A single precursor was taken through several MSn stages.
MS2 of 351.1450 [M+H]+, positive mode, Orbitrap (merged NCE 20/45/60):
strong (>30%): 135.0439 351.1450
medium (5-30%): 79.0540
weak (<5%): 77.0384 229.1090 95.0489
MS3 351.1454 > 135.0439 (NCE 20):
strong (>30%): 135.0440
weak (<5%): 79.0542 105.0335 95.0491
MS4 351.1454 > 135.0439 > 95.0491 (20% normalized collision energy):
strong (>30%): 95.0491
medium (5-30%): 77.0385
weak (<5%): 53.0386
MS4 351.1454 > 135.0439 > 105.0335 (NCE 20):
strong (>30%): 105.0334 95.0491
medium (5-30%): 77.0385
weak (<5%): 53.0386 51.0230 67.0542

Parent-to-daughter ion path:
C19H19N4O3+ -(C11H12N4O)-> C8H7O2+ -(C2O)-> C6H7O+
C19H19N4O3+ -(C11H12N4O)-> C8H7O2+ -(CH2O)-> C7H5O+
- Molecular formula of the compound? C19H18N4O3
- Class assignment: Diazines / Pyrimidines and pyrimidine derivatives
- Elucidated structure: COc1cccc(-c2cc(NCc3ccc4c(c3)OCO4)nc(N)n2)c1
